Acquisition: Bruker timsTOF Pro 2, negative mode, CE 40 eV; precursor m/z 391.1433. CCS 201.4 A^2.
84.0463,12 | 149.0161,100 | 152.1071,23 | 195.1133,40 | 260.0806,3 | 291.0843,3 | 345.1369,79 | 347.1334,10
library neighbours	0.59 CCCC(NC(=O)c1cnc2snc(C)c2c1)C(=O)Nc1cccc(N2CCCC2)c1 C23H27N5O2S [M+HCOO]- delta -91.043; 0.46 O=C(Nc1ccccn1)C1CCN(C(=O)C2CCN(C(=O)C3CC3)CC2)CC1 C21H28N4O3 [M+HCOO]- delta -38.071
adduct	[M+HCOO]-
neutral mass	346.1448
candidate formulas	C19H23ClN2O2 (+0.8 ppm), C12H20ClFN8O (+5.3 ppm), C12H28ClFN4S2 (+6.7 ppm); 70 CHNOPSFCl formulas within 10 ppm
formula	C19H23ClN2O2
fragments	345.1369 C19H22ClN2O2-; 195.1133 C10H15N2O2-; 152.1071 C9H14NO-; 149.0161 C9H6Cl-; 84.0463 C4H6NO-
neutral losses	CH2O2 (formic acid from the adduct) to 345.1369
smiles	c1(Cl)ccc2c(c1)CCC2NC(=O)C1CCN(C(=O)C2CC2)CC1
